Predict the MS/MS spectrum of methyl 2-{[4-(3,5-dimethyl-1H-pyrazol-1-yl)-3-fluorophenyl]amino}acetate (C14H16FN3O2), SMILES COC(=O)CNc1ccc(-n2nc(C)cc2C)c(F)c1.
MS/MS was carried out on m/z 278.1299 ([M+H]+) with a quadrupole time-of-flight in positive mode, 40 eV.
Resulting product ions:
abundant (> 30 %): 137.0527 / 149.0630 / 150.0687 / 163.0672 / 164.0741 / 177.0825 / 178.0795 / 190.0878 / 204.0937 / 205.1011 / 218.1088. less abundant (5–30 %): 136.0556.
Ion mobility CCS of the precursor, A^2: 166.5
